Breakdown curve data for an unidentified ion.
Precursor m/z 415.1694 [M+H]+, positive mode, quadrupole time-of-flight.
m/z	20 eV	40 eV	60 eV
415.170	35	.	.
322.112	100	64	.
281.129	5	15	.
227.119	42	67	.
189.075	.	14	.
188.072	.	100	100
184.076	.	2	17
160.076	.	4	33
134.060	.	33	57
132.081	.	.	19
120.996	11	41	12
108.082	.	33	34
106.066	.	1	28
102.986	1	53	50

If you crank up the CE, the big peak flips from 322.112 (C16H20NO4S+) to 188.072 (C11H10NO2+).
Give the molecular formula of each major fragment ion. 322.112 C16H20NO4S+, 281.129 C17H17N2O2+, 227.119 C14H15N2O+, 188.072 C11H10NO2+, 160.076 C10H10NO+, 134.060 C8H8NO+, 132.081 C9H10N+, 120.996 C3H5O3S+
What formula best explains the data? C22H26N2O4S
Report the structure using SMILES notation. Cc1ccc(C(=O)Nc2ccccc2)cc1NC(=O)CCS(=O)(=O)C1CCCC1
